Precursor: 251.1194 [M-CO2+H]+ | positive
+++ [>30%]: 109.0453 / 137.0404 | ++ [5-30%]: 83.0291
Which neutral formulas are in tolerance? C15H19O4P (-0.5 ppm), C14H15FN2O4 (+1.2 ppm), C10H20ClN4O2P (+2.4 ppm), C10H19F4O3P (+3.9 ppm), C13H20ClFO4 (-5.0 ppm); 38 CHNOPSFCl formulas within 10 ppm. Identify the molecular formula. C14H15FN2O4. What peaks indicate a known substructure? 109.0453 = fluorobenzyl. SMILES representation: Cc1cc(C(=O)N2CCN(C(=O)C(=O)O)CC2)ccc1F. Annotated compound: 2-[4-(4-fluoro-3-methylbenzoyl)piperazin-1-yl]-2-oxoacetic acid. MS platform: Bruker timsTOF Pro 2. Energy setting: 40 eV. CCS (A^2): 158.3.
